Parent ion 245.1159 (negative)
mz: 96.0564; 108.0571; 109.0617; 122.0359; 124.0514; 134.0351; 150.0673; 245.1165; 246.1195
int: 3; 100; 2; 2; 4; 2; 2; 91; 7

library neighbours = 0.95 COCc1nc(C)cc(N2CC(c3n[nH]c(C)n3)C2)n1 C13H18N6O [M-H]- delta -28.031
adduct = [M-H]-
neutral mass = 246.1229
candidate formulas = C11H14N6O (+1.1 ppm), C8H15FN6O2 (-3.6 ppm), C13H23ClS (+9.3 ppm), C15H18O3 (-9.8 ppm); 13 CHNOPSFCl formulas within 10 ppm
formula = C11H14N6O
fragments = 124.0514 C5H6N3O-, 108.0571 C5H6N3-
groups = methoxy; pyrimidine
smiles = COc1ccnc(N2CC(c3n[nH]c(C)n3)C2)n1
instrument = Bruker timsTOF Pro 2
collision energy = stepped 20/40/60 eV
ccs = 164.0
